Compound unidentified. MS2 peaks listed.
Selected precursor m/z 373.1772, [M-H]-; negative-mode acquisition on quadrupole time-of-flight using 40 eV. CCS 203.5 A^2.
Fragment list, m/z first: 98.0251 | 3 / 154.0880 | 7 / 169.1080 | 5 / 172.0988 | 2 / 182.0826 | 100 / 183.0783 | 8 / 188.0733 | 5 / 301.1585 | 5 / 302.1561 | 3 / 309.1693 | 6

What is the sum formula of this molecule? C20H26N2O5. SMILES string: O=C(O)CCN(C(=O)C1CC(=O)N(Cc2ccccc2)C1)C1CCOCC1.
